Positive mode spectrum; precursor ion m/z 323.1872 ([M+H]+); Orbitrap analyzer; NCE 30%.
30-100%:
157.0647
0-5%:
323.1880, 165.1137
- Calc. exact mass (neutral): 322.1794
- Which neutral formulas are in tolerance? C19H22N4O (+1.7 ppm), C15H27FO6 (+2.3 ppm), C17H27N2O2P (-3.4 ppm), C9H23FN10S (-3.9 ppm); 13 CHNOPSFCl formulas within 5 ppm
- Which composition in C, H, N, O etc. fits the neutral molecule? C19H22N4O
- For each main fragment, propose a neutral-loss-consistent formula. 157.0647 C11H9O+
- RDBE: 11
- Structure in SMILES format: Cn1cnnc1C1CCN(C(=O)c2ccc3c(c2)CCC=C3)CC1
